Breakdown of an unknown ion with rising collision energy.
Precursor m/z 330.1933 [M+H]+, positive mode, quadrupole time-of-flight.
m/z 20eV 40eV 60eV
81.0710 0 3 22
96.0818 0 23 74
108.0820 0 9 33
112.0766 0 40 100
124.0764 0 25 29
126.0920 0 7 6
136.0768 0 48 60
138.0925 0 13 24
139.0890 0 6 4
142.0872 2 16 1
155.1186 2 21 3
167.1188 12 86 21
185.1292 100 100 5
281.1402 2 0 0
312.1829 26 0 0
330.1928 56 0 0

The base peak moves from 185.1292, C9H17N2O2+, at the lowest energy to 112.0766, C6H10NO+, at the highest.
Note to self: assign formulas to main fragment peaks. 312.1829 C17H22N5O+, 185.1292 C9H17N2O2+, 167.1188 C9H15N2O+, 155.1186 C8H15N2O+, 142.0872 C7H12NO2+, 138.0925 C8H12NO+, 136.0768 C8H10NO+, 124.0764 C7H10NO+
What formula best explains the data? C17H23N5O2
Structural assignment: CNC(=O)CC1(O)CCCN(Cc2ncnn2-c2ccccc2)C1
